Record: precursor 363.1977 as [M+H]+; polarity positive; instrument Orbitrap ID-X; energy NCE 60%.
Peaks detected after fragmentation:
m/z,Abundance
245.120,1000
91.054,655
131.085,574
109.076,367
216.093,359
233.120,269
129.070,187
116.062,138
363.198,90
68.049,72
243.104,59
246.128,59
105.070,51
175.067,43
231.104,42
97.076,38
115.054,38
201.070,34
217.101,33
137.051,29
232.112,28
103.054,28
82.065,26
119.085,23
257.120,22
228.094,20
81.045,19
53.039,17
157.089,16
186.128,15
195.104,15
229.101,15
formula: C22H23FN4
smiles: CC1c2ccccc2CCN1c1nc(Nc2ccc(F)cc2)nc(C)c1C
name: Revaprazan
